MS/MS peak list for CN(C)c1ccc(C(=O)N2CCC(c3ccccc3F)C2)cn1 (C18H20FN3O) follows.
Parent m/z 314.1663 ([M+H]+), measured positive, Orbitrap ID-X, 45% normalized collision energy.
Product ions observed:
**above 30% of base peak** 151.086 [C8H11N2O+]
**5-30%** 108.044 [C6H6NO+]	135.055 [C7H7N2O+]	149.071 [C8H9N2O+]	314.166 [C18H21FN3O+]
**below 5%** 106.029 [C6H4NO+]	123.092 [C7H11N2+]	124.076
